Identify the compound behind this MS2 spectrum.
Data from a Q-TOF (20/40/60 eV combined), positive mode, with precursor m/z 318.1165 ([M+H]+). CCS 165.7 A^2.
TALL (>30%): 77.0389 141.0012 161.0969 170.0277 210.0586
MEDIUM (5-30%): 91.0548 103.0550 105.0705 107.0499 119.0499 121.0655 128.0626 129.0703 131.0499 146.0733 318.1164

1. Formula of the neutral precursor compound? C17H19NO3S
2. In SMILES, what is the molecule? COc1ccccc1C1CCN(S(=O)(=O)c2ccccc2)C1
